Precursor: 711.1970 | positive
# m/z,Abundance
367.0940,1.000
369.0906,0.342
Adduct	[2M+Na]+
Formula	C17H17ClN4O2
Rdbe	11
Instrument	Bruker timsTOF Pro 2
Collision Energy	20/40/60 eV combined
Ccs	251.2
